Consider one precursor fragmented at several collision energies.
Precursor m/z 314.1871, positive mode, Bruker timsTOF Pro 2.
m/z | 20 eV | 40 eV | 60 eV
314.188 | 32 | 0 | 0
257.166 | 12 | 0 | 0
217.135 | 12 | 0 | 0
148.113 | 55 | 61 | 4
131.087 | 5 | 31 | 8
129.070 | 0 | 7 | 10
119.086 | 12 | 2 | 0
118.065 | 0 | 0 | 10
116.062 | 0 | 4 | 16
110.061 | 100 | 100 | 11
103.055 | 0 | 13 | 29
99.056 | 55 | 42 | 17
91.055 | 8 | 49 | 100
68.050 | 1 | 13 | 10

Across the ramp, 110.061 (C6H8NO+) is the base peak at the low end and 91.055 (C7H7+) at the high end.
What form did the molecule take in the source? [M+H]+
Note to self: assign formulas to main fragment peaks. 217.135 C13H17N2O+; 148.113 C10H14N+; 131.087 C10H11+; 119.086 C9H11+; 116.062 C9H8+; 110.061 C6H8NO+; 103.055 C8H7+; 99.056 C4H7N2O+
Elemental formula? C18H23N3O2
Please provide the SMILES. C(c1c(C)noc1C)N(C)C(=O)NCC1(c2ccccc2)CC1
